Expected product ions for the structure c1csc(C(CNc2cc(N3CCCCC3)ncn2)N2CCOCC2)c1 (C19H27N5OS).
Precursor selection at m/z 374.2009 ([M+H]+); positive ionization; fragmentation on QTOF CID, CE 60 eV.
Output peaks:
S, above 30% of base peak: m/z 135.0926	175.0334	253.1458	287.1333
M, 5-30%: m/z 97.0116	109.0114	148.0226	179.1298	191.1300	257.0933	258.1066	285.1166
